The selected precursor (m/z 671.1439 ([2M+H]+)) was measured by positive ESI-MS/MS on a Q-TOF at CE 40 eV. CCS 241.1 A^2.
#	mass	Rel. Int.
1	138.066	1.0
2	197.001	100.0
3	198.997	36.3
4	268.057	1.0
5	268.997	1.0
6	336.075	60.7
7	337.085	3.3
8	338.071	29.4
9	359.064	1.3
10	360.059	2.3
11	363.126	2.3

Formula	C15H14ClN3O4
Precursor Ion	C30H29Cl2N6O8+
Fragments	336.075 C15H15ClN3O4+; 197.001 C9H6ClO3+
Smiles	O=C(c1cc(Cl)c2c(c1)OCCO2)N1CCCC1c1ncon1
Name	3-[1-(8-chloro-2,3-dihydro-1,4-benzodioxine-6-carbonyl)pyrrolidin-2-yl]-1,2,4-oxadiazole
